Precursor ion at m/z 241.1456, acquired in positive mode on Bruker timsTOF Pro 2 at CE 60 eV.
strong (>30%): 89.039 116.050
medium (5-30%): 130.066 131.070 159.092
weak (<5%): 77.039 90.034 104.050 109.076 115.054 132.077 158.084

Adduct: [M+H-H2O]+. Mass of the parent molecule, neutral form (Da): 258.1481. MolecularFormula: C14H18N4O. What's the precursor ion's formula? C14H17N4+. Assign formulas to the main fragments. 159.092 C10H11N2+, 158.084 C10H10N2+, 130.066 C9H8N+, 116.050 C8H6N+, 89.039 C7H5+. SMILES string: Cc1[nH]ncc1C(=O)NC(C)CNc1ccccc1.
